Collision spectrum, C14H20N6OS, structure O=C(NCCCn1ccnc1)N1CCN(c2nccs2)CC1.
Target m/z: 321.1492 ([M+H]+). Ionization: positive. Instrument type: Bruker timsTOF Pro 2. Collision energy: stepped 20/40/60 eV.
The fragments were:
99.0565 7% / 100.0226 4% / 111.0021 2% / 127.0334 12% / 127.0879 6% / 152.0825 2% / 153.0493 14% / 154.0455 8% / 196.0545 38% / 225.0812 2% / 253.1133 100% / 321.1496 25%
